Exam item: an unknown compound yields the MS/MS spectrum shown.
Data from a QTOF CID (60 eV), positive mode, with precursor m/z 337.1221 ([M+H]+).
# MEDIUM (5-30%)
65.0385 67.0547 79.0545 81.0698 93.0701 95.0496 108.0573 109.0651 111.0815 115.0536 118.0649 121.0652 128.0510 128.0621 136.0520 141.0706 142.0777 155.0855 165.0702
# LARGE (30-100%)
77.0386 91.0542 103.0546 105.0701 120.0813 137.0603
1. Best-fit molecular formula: C16H20N2O4S
2. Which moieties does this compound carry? amide; sulfonamide; benzene ring; furan
3. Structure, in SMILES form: Cc1oc(C)c(C(=O)NCCc2ccc(S(N)(=O)=O)cc2)c1C
